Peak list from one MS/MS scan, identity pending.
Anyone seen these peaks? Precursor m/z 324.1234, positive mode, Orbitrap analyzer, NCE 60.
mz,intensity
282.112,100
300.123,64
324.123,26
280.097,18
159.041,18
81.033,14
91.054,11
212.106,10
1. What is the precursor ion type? [M+H]+
2. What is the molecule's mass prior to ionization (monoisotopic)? 323.1158
3. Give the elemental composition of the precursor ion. C19H18NO4+
4. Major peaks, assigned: 282.112 C17H16NO3+, 280.097 C17H14NO3+
5. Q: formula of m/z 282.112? C17H16NO3+
6. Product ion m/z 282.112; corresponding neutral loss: C2H2O
7. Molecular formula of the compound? C19H17NO4
8. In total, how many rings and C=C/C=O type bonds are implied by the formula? 12
9. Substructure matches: benzene ring; pyridine
10. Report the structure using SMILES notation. c1(=O)cc(O)c2c(=O)n(-c3ccccc3)c3c(c2o1)CCCCC3
11. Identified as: 4-hydroxy-6-phenyl-6,7,8,9,10,11-hexahydrocyclohepta[b]pyrano[2,3-d]pyridine-2,5-dione
